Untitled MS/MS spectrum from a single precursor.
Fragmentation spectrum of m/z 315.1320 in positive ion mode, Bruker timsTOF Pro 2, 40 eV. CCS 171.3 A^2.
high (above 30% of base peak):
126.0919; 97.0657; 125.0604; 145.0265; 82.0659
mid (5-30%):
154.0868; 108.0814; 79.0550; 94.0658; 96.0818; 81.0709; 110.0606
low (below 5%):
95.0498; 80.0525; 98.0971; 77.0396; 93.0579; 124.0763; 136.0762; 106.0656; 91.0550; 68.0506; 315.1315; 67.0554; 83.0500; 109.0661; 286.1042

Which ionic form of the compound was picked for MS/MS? [M+H]+. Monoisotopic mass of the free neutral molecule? 314.1242. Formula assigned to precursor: C15H18F3N2O2+. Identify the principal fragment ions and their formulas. 145.0265 C7H4F3+; 126.0919 C7H12NO+; 125.0604 C7H9O2+; 97.0657 C6H9O+; 82.0659 C5H8N+. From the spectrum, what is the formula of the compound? C15H17F3N2O2. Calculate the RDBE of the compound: 7. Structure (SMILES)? O=C(NCc1c(F)cc(F)cc1F)C12CNCC1CCOC2.
